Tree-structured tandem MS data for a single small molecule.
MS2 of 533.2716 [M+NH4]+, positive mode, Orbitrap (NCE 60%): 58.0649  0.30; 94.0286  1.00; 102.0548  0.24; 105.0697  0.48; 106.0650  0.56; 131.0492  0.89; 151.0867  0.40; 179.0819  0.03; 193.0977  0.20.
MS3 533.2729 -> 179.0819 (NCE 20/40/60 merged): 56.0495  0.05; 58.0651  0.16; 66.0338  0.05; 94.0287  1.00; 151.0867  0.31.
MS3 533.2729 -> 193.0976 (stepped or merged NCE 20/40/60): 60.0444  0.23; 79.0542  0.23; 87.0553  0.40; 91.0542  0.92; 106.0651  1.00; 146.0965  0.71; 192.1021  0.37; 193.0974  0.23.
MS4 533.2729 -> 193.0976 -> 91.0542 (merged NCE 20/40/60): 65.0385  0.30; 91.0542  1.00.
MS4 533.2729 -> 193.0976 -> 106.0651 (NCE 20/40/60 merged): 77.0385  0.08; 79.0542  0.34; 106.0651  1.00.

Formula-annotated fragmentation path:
C25H37N6O7+ -(C16H26N4O5)-> C9H11N2O2+
C25H37N6O7+ -(C15H24N4O5)-> C10H13N2O2+ -(C3H6N2O2)-> C7H7+
C25H37N6O7+ -(C15H24N4O5)-> C10H13N2O2+ -(C3H5NO2)-> C7H8N+
What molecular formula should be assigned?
C25H33N5O7
Which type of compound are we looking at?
Hybrid peptides
Assigned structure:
CCC(NC(=O)CC(NC(=O)C(CO)NC(=O)C(CC)NC(=O)c1ccc[nH]1)c1ccccc1)C(=O)O
Proper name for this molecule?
Asterinin D
